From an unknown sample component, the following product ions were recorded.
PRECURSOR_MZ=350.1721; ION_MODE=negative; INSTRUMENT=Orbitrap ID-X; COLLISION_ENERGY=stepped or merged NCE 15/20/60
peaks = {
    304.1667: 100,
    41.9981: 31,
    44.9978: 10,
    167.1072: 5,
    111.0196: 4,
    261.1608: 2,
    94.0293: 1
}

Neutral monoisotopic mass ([M+HCOO]-): 350.1721 - 44.9982 = 305.1739 Da
The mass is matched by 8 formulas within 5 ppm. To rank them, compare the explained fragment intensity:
C16H23N3O3 -0.1 ppm, 100%
C9H23N9OS -2.4 ppm, 100%
C11H24ClN7O +2.7 ppm, 100%
C10H24N7O2P +3.2 ppm, 100%
Tie-break: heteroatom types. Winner C16H23N3O3 (-0.1 ppm, RDBE 7); runner-up C9H23N9OS needs more element kinds.
With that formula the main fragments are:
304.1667 C16H22N3O3-, loss of formic acid from the adduct (CH2O2)
111.0196 C4H3N2O2-, loss of C13H21NO3
41.9981 CNO-, loss of C16H24N2O4; cyanate
Formula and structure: C16H23N3O3; O=C(NCCn1ccc(=O)[nH]c1=O)C1CC1C1CCCCC1
